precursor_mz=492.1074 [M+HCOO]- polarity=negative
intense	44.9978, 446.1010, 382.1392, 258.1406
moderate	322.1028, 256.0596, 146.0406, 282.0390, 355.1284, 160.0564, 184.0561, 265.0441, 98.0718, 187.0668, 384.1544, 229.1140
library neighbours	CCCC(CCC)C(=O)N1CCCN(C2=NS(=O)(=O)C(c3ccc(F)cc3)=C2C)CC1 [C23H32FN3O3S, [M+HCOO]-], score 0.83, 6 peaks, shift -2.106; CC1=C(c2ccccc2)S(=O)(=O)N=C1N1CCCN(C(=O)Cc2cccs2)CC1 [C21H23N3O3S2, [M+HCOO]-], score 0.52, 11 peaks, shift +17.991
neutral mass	447.1087
candidate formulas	C15H28Cl2N3O6P (-0.2 ppm), C21H22FN3O3S2 (+1.2 ppm), C16H24Cl2N7O2P (-3.2 ppm), C16H22F4NO7P (+4.9 ppm); 138 CHNOPSFCl formulas within 5 ppm
formula	C21H22FN3O3S2
precursor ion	C22H23FN3O5S2-
fragments	446.1010 C21H21FN3O3S2-, 384.1544 C21H23FN3OS-, 382.1392 C21H21FN3OS-, 355.1284 C20H20FN2OS-, 322.1028 C15H17FN3O2S-, 258.1406 C15H17FN3-, 229.1140 C14H14FN2-, 187.0668 C11H8FN2-
smiles	CC1=C(c2ccc(F)cc2)S(=O)(=O)N=C1N1CCCN(C(=O)Cc2ccsc2)CC1
name	1-{4-[5-(4-FLUOROPHENYL)-4-METHYL-1,1-DIOXIDO-3-ISOTHIAZOLYL]-1,4-DIAZEPAN-1-YL}-2-(3-THIENYL)ETHANONE
instrument	Orbitrap ID-X
collision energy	merged NCE 15/20/60
